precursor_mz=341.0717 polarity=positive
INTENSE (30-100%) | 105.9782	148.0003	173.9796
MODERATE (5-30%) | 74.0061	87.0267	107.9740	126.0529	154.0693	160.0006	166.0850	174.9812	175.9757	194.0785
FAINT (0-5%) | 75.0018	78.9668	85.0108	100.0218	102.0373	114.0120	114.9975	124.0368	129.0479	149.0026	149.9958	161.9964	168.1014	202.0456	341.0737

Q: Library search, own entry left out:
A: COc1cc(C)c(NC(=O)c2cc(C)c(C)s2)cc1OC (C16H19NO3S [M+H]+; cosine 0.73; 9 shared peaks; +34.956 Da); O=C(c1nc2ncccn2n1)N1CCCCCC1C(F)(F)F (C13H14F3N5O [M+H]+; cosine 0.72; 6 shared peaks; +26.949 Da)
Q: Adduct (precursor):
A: [M+H]+
Q: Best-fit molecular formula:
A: C11H15F3N4OS2
Q: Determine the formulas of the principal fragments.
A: 194.0785 C8H11F3NO+, 173.9796 C4H4N3OS2+, 168.1014 C7H13F3N+, 166.0850 C7H11F3N+, 148.0003 C5HF3NO+, 126.0529 C4H7F3N+
Q: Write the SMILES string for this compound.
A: CSc1nsc(NC(=O)N(CCC(F)(F)F)C2CCC2)n1
Q: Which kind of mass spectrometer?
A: Bruker timsTOF Pro 2
Q: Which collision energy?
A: 40 eV
Q: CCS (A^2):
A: 171.4
